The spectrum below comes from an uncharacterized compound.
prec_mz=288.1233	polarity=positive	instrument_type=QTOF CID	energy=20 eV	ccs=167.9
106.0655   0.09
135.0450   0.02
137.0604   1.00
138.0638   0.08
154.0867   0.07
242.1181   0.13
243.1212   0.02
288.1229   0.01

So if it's [M+H]+, the molecule itself is 288.1233 - 1.0073 = 287.1160 Da.
Within 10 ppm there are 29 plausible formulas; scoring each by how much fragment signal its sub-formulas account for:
C16H17NO4 +0.9 ppm, 93%
C9H17N7O2S -1.5 ppm, 93%
C11H18ClN5O2 +3.9 ppm, 93%
Tied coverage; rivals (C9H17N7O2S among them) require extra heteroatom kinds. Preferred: C16H17NO4, +0.9 ppm, RDBE 9.
Identify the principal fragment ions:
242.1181 C15H16NO2+, loss of formic acid (or H2O + CO) (CH2O2)
154.0867 C8H12NO2+, loss of C8H6O2
137.0604 C8H9O2+, loss of C8H9NO2
106.0655 C7H8N+, loss of C9H10O4
Rough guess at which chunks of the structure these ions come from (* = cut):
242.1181 *C(NC(=O)c1cc(C)c(CC)o1)c1ccccc1
154.0867 *NC(=O)c1cc(C)c(CC)o1
137.0604 *C(=O)c1cc(C)c(CC)o1
106.0655 *NC(*)c1ccccc1
ID: CCc1oc(C(=O)NC(C(=O)O)c2ccccc2)cc1C  FORMULA: C16H17NO4
